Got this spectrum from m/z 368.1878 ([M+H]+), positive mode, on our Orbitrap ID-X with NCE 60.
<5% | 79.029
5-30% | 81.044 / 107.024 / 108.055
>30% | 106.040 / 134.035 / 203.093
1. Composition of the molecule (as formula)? C20H22FN5O
2. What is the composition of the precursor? C20H23FN5O+
3. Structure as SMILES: CC(C)c1nnc2ccc(NC(=O)NC3CC(c4cccc(F)c4)C3)cn12
